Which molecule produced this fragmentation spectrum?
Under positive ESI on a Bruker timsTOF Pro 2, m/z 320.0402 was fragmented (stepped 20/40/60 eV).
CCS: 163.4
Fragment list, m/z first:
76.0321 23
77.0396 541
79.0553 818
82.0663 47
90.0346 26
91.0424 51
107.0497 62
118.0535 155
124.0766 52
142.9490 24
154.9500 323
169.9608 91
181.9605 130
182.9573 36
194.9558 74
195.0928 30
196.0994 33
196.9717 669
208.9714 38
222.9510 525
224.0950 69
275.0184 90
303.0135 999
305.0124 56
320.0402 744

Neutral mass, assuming [M+H]+: 320.0402 - 1.0073 = 319.0329 Da.
The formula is C14H14BrN3O (+2.8 ppm, RDBE 9).
Annotated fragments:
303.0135 C14H12BrN2O+, loss of ammonia (H3N)
222.9510 C8H4BrN2O+, loss of C6H11N
196.9717 C7H6BrN2+, loss of C7H9NO
154.9500 C6H4Br+, loss of C8H11N3O
118.0535 C7H6N2+, loss of C7H9BrNO
79.0553 C6H7+, loss of C8H8BrN3O
77.0396 C6H5+, loss of C8H10BrN3O; phenyl
Fragment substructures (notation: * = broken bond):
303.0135 *C1CC(c2nc(-c3ccccc3Br)no2)C2CC12
222.9510 *c1nc(-c2ccccc2Br)no1
154.9500 *c1ccccc1Br
79.0553 *C1CC(*)C2CC12
Identified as NC1CC(c2nc(-c3ccccc3Br)no2)C2CC12 (molecular formula C14H14BrN3O).
